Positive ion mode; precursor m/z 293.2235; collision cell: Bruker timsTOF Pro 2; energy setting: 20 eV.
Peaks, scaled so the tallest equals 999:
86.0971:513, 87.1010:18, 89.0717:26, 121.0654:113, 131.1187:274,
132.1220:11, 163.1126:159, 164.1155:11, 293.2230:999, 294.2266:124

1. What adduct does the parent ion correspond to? [M+H]+
2. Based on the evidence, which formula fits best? C17H28N2O2
3. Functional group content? amide, methoxy, tertiary amine, benzene ring
4. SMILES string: COc1ccccc1CC(C)(C)NC(=O)CN(C)C(C)C
